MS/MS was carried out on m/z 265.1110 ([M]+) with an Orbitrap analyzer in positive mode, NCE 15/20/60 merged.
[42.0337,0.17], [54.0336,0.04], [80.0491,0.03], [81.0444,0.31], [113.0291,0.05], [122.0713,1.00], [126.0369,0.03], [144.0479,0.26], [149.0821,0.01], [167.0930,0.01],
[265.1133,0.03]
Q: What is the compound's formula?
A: C12H17N4OS+
Q: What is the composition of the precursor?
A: C12H17N4OS+
Q: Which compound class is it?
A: Organoheterocyclic compounds > Diazines > Pyrimidines and pyrimidine derivatives
Q: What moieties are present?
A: alcohol; thiazole; pyrimidine
Q: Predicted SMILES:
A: C(O)Cc1sc[n+](Cc2cnc(C)nc2N)c1C
Q: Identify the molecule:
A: thiamine
Q: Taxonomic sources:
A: Escherichia coli, Homo sapiens and others
